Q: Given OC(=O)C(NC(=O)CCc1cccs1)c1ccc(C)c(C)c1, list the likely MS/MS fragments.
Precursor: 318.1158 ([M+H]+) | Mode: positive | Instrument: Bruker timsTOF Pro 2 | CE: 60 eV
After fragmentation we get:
strong (>30%): 107.0858 105.0701 97.0108 91.0544
medium (5-30%): 135.0808 134.0977 117.0699 115.0543 79.0542 77.0383
weak (<5%): 99.0066
CCS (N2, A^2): 173.4
